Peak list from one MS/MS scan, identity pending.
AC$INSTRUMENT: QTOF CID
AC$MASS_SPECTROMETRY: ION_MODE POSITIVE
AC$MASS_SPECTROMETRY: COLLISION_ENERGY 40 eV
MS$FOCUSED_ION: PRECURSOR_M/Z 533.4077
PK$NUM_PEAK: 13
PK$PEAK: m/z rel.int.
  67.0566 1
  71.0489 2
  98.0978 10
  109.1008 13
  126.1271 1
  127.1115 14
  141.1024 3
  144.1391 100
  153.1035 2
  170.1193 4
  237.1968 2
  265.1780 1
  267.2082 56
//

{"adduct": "[2M+H]+", "formula": "C15H26N2O2", "smiles": "CC(C)C1OCCC1CNC(=O)NC1CC=CCC1"}
